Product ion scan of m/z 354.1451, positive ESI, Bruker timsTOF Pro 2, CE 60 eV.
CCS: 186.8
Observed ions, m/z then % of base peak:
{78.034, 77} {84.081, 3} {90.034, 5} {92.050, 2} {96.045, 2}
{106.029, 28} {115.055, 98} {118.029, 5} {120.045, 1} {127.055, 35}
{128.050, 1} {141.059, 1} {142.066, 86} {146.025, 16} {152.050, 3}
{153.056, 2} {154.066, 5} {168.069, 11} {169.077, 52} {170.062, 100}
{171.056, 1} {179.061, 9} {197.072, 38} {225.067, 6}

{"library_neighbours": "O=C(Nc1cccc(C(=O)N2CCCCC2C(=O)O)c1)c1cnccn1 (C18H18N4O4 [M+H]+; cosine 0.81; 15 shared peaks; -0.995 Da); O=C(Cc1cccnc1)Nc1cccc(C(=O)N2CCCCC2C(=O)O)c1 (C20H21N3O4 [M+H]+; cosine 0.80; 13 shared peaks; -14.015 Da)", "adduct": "[M+H]+", "formula": "C19H19N3O4", "groups": "carboxylic acid, amide, benzene ring, pyridine, piperidine", "smiles": "c1ccnc(C(=O)Nc2cccc(C(=O)N3CCCCC3C(=O)O)c2)c1"}
